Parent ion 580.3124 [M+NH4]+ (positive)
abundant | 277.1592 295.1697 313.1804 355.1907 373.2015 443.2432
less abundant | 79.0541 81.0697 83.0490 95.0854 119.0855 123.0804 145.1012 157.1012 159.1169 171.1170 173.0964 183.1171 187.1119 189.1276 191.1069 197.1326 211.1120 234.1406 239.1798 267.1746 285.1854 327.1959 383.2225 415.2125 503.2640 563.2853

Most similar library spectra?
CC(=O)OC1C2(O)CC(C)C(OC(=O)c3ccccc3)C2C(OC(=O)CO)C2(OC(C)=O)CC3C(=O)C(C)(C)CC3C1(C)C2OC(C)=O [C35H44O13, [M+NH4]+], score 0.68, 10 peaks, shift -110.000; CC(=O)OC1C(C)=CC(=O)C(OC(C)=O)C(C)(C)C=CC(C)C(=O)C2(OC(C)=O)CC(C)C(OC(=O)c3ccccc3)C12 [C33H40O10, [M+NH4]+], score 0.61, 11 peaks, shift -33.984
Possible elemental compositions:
C30H42O10 (+1.4 ppm), C25H43ClF4N2O5 (-1.9 ppm), C25H49Cl2FN2O4S (+2.1 ppm), C20H40F2N6O10 (+2.1 ppm); 173 CHNOPSFCl formulas within 5 ppm
MolecularFormula:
C30H42O10
Interpreted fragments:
563.2853 C30H43O10+, 503.2640 C28H39O8+, 443.2432 C26H35O6+, 373.2015 C22H29O5+, 355.1907 C22H27O4+, 191.1069 C12H15O2+, 123.0804 C8H11O+, 95.0854 C7H11+
State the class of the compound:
Lipids and lipid-like molecules > Prenol lipids > Diterpenoids
Translate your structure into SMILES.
CCCC(=O)OC1C(C)CC2(OC(C)=O)C(=O)C3(C)C4CC(C)(C)C(OC(C)=O)C4C(=O)C3(C)C(OC(C)=O)C12
Instrument:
Orbitrap ID-X, MSn scans merged into one pseudo-MS2
CE:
NCE 15/20/40/60 merged
